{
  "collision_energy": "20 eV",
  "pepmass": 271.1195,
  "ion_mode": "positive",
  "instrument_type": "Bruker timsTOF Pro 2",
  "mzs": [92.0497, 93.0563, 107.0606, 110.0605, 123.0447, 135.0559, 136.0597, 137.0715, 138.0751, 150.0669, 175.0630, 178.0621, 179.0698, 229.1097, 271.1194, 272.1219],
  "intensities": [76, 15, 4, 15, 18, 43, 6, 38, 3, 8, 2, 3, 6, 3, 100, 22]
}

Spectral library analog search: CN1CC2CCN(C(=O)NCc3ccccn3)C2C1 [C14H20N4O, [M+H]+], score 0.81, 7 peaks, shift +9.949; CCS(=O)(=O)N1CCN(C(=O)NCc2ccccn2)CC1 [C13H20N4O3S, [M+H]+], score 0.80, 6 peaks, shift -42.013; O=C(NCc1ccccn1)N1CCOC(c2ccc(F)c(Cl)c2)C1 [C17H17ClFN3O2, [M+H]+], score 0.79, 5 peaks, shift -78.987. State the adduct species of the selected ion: [M+H]+. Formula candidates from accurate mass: C6H16ClFN8O (+1.0 ppm), C14H14N4O2 (+2.0 ppm), C14H22OS2 (+3.8 ppm), C12H19N2O3P (-4.1 ppm); 21 CHNOPSFCl formulas within 10 ppm. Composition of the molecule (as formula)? C14H14N4O2. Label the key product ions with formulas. 137.0715 C7H9N2O+; 135.0559 C7H7N2O+; 92.0497 C6H6N+. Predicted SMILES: Cc1cc(-c2nnc(NCc3cccnc3)o2)c(C)o1.
